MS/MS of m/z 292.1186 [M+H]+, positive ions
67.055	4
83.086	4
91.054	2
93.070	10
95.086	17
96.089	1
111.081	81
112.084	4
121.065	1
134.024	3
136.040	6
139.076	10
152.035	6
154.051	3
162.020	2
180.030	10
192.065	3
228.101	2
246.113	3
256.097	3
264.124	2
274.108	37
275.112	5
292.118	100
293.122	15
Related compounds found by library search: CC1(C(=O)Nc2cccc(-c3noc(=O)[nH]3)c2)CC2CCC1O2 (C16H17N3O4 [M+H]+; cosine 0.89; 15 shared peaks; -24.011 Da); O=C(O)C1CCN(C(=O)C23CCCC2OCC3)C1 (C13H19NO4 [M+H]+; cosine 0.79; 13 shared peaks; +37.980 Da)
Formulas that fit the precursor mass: C8H17N7O3S (-0.1 ppm), C15H17NO5 (+2.2 ppm), C16H13N5O (-2.4 ppm); 28 CHNOPSFCl formulas within 10 ppm
Give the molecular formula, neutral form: C15H17NO5
Q: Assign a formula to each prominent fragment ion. 274.108 C15H16NO4+; 180.030 C8H6NO4+; 152.035 C7H6NO3+; 139.076 C8H11O2+; 136.040 C7H6NO2+; 111.081 C7H11O+; 95.086 C7H11+; 93.070 C7H9+
Elucidated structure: Oc1ccc(NC(=O)C2(C)CC3CCC2O3)cc1C(=O)O
Instrument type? Bruker timsTOF Pro 2
CE: 20 eV
Collision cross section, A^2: 169.8
